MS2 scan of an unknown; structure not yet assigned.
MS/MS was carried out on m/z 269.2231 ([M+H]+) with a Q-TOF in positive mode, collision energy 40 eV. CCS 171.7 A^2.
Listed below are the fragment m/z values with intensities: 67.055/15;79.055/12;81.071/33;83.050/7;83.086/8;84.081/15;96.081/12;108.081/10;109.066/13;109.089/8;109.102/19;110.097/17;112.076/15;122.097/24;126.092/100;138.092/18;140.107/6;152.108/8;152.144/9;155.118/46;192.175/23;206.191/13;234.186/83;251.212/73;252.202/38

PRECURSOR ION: C15H29N2O2+
FRAGMENTS: 251.212 C15H27N2O+, 234.186 C15H24NO+, 155.118 C8H15N2O+, 126.092 C7H12NO+, 81.071 C6H9+
NEUTRAL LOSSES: H2O (water) to 251.212
DIAGNOSTIC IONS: 84.081 = tetrahydropyridinium (piperidine type)
FORMULA: C15H28N2O2
SMILES: NC(=O)CC1CCCN(CC(O)CC2CCCC2)C1
